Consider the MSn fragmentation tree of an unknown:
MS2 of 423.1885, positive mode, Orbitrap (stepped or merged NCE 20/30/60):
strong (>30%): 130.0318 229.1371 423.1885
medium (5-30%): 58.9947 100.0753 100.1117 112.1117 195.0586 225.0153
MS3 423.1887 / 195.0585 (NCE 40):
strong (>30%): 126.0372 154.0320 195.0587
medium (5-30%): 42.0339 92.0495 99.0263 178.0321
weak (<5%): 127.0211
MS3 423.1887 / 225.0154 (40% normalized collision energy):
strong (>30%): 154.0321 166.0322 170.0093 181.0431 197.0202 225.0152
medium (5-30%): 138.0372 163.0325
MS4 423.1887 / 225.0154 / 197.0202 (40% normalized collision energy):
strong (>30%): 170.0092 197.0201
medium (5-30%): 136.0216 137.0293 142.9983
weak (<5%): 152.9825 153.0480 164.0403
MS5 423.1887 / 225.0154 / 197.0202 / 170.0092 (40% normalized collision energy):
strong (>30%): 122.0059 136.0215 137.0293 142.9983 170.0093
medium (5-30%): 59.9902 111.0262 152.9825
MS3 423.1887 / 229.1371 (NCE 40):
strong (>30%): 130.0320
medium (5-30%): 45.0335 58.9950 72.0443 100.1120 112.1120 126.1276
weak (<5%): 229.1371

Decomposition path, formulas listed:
C20H31N4O2S2+, minus C11H20N2OS gives C9H11N2OS+
C20H31N4O2S2+, minus C11H22N2O gives C9H9N2OS2+, minus CO gives C8H9N2S2+, minus CHN gives C7H8NS2+
C20H31N4O2S2+, minus C9H10N2OS gives C11H21N2OS+
What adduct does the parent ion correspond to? [M+H]+
Top-ranked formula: C20H30N4O2S2
Any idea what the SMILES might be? Cc1sc2nc(CSC(C)C(=O)NCCN3CCCC(C)C3)[nH]c(=O)c2c1C
